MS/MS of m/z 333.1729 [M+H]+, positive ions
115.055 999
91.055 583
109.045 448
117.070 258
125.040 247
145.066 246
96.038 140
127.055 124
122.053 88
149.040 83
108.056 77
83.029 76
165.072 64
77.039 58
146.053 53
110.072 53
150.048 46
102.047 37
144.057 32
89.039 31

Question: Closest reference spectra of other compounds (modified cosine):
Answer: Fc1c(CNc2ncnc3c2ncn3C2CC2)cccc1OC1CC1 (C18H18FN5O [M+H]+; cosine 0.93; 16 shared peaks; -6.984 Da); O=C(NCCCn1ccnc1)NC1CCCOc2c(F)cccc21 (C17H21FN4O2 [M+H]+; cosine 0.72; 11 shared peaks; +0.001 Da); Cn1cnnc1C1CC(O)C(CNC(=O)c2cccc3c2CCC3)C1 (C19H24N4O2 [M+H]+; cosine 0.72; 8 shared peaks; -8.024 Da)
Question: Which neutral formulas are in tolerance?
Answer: C8H23F2N8O2P (+2.0 ppm), C17H21FN4O2 (+2.3 ppm), C17H24N4OS (-4.4 ppm), C12H22ClFN8 (+4.9 ppm); 42 CHNOPSFCl formulas within 10 ppm
Question: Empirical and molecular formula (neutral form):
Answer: C17H21FN4O2
Question: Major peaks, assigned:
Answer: 125.040 C7H6FO+, 117.070 C9H9+, 109.045 C7H6F+, 96.038 C6H5F+, 91.055 C7H7+
Question: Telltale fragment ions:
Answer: 109.045 = fluorobenzyl; 91.055 = benzyl/tropylium; 77.039 = phenyl
Question: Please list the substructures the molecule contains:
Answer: secondary amine; benzene ring; aryl fluoride
Question: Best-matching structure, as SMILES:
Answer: Fc1c(CNCC2CCC(c3ncn[nH]3)O2)cccc1OC1CC1
Question: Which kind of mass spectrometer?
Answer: Bruker timsTOF Pro 2
Question: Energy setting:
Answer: 60 eV
Question: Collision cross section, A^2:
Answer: 179.1
